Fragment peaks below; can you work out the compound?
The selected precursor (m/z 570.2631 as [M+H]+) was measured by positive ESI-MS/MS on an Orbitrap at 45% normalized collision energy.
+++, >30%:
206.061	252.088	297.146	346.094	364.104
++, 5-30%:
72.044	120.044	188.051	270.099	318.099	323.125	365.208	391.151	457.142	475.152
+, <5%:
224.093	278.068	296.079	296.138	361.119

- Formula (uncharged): C31H32FN7O3
- Structure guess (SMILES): CN(C)C(=O)c1cc2cnc(Nc3ccc(NC(=O)C4(C(=O)Nc5ccc(F)cc5)CC4)cc3)nc2n1C1CCCC1
- Library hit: CDK9-IN-8
